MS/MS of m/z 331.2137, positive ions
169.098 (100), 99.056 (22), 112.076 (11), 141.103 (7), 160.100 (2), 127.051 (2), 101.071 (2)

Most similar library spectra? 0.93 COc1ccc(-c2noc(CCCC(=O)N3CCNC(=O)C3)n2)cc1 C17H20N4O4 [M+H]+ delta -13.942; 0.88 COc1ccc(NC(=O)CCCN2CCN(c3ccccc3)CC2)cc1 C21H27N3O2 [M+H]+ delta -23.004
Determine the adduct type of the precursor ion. [M+H]+
Formula: C18H26N4O2
Output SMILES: C(CCC(=O)N1CCNC(=O)C1)N1CCN(c2ccccc2)CC1
Which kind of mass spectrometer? Bruker timsTOF Pro 2
Which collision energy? 40 eV
CCS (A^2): 188.3
